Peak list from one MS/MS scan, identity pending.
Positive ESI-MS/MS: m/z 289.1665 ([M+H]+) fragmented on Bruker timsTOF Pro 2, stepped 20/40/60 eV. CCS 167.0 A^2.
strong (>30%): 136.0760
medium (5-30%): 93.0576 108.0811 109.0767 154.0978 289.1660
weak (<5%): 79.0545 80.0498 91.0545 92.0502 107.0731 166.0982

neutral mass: 288.1586
precursor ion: C15H21N4O2+
fragments: 154.0978 C7H12N3O+, 136.0760 C8H10NO+, 109.0767 C6H9N2+, 108.0811 C7H10N+, 93.0576 C6H7N+
formula: C15H20N4O2
rdbe: 8
groups: amide; pyridine; pyrazole
smiles: Cc1cc(C)n(CC(=O)NCc2c(C)cc(C)[nH]c2=O)n1
